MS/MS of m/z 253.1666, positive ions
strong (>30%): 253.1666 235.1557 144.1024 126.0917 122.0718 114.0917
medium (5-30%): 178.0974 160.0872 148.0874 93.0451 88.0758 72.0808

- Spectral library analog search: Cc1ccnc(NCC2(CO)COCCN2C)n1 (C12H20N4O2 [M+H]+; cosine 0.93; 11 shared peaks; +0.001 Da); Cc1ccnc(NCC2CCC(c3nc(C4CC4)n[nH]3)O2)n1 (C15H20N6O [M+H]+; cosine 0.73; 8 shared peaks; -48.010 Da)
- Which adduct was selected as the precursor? [M+H]+
- Elemental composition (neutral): C12H20N4O2
- Which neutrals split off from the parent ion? H2O (water) to 235.1557
- Predicted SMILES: Cc1cnc(NCC2(CO)COCCN2C)nc1
- MS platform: Bruker timsTOF Pro 2
- Energy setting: 20/40/60 eV combined
- CCS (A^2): 155.0
